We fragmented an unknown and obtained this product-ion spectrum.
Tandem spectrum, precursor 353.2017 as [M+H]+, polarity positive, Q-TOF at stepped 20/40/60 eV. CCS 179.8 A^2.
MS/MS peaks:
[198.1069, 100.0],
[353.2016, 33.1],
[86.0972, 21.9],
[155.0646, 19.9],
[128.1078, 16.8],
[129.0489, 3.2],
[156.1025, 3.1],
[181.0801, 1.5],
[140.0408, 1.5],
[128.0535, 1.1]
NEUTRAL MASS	352.1933
PRECURSOR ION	C17H29N4O2S+
FRAGMENTS	198.1069 C9H16N3S+, 155.0646 C7H11N2S+, 86.0972 C5H12N+
DIAGNOSTIC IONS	86.0972 = leucine/isoleucine immonium
FORMULA	C17H28N4O2S
GROUPS	amide; aniline nitrogen; piperazine; thiazole
SMILES	CCc1cnc(N2CCN(C(=O)C(NC(C)=O)C(C)CC)CC2)s1
